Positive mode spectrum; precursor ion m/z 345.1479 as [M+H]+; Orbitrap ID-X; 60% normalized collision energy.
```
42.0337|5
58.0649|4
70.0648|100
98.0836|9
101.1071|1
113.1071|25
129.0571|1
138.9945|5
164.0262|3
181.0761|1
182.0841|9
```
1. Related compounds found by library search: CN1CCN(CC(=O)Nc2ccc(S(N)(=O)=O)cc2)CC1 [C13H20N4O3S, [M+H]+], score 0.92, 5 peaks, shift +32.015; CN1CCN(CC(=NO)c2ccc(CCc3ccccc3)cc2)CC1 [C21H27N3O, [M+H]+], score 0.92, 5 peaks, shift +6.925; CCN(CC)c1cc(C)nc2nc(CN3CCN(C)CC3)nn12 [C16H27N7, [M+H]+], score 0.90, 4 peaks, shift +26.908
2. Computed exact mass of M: 344.1404
3. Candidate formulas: C18H21ClN4O (+0.7 ppm), C15H21F5O3 (-1.3 ppm), C15H22ClFN4O2 (-2.6 ppm), C17H25ClO5 (+4.6 ppm); 34 CHNOPSFCl formulas within 5 ppm
4. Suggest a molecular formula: C18H21ClN4O
5. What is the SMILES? CN1CCN(CC(C#N)Cc2cc(-c3ccccc3Cl)on2)CC1
